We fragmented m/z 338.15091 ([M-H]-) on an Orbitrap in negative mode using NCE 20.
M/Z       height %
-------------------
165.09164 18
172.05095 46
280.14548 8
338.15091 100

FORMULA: C19H21N3O3
SMILES: Cc1cc(-c2ccc(OCCC(C)C)cc2)nc2cc(C(=O)O)nn12
